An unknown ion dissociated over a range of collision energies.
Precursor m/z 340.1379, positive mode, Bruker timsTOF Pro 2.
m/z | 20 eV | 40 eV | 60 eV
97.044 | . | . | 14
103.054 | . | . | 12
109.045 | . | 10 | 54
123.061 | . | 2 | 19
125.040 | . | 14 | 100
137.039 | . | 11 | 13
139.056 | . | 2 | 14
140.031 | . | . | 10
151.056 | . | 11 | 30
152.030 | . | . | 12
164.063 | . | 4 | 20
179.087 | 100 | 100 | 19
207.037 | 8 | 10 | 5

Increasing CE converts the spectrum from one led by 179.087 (C11H12FO+) to one led by 125.040 (C7H6FO+).
In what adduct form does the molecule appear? [M+H]+. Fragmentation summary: 179.087 C11H12FO+, 164.063 C10H9FO+, 151.056 C9H8FO+, 139.056 C8H8FO+, 125.040 C7H6FO+, 123.061 C8H8F+, 109.045 C7H6F+, 103.054 C8H7+. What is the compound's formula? C17H22FNO3S. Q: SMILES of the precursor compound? O=C(NC1CC(C)(C)Oc2cc(F)ccc21)C1(O)CCSCC1.
